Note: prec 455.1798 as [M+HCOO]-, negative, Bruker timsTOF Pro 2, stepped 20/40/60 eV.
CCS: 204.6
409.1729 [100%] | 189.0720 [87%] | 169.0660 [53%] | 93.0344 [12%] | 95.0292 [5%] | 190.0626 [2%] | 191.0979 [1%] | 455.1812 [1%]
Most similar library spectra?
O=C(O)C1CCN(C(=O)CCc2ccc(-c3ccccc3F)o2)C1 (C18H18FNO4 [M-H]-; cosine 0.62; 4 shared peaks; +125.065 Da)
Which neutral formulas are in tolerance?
C11H23F5N8O3 (+0.7 ppm), C24H24F2N2O2 (+2.5 ppm), C14H31ClN8S2 (+3.5 ppm), C16H26N8O3S (-7.9 ppm), C30H22N2 (+8.0 ppm); 122 CHNOPSFCl formulas within 10 ppm
Which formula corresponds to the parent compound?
C24H24F2N2O2
Which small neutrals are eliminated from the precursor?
CH2O2 (formic acid from the adduct) to 409.1729
Connectivity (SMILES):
C(=O)(CCc1ccc(-c2ccccc2F)o1)NCC1CCN(c2ccc(F)cc2)C1
